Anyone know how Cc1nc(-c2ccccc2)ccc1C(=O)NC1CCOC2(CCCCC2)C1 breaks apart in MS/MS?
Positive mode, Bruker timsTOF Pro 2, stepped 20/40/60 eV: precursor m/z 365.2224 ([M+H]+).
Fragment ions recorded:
strong (>30%): 196.0766 [C13H10NO+] 365.2242 [C23H29N2O2+]
medium (5-30%): 141.0706 168.0815 [C12H10N+] 213.1033 [C13H13N2O+]
weak (<5%): 167.0739 [C12H9N+] 198.0925 [C13H12NO+] 239.1190 [C15H15N2O+] 251.1191 [C16H15N2O+] 269.1294 [C16H17N2O2+]
CCS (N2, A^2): 203.9
